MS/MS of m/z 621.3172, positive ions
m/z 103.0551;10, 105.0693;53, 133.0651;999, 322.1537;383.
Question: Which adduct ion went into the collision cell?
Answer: [2M+Na]+
Question: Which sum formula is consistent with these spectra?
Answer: C17H21N3O2
Question: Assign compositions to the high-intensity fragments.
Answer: 322.1537 C17H21N3NaO2+; 133.0651 C9H9O+; 105.0693 C8H9+
Question: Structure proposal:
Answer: C1CCCN(C(=O)c2ccccc2CC)C(c2ncon2)C1
Question: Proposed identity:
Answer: 1-(2-ethylbenzoyl)-2-(1,2,4-oxadiazol-3-yl)azepane
Question: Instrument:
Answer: Bruker timsTOF Pro 2
Question: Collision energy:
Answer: 60 eV
Question: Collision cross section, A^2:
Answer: 242.4
